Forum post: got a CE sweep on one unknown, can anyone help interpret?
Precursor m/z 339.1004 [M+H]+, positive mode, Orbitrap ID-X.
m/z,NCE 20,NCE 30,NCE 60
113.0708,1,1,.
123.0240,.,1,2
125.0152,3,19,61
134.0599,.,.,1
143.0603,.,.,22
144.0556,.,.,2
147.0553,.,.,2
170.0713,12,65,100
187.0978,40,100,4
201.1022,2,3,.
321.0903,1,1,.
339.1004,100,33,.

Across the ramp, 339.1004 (C18H16ClN4O+) is the base peak at the low end and 170.0713 (C10H8N3+) at the high end.
Formula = C18H15ClN4O
Smiles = O=C(Cc1ccc(Cl)cc1)NCc1nccnc1-c1cccnc1
